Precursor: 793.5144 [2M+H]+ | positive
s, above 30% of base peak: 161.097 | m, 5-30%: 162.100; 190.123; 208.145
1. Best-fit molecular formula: C23H32N4O2
2. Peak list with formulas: 208.145 C11H18N3O+; 190.123 C12H16NO+; 161.097 C11H13O+
3. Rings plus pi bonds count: 10
4. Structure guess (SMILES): CC1(C)Cc2cccc(CNCC3CC(=O)N(C)C3c3c(C)nn(C)c3C)c2O1
5. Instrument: Bruker timsTOF Pro 2
6. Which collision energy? 60 eV
7. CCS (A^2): 287.4
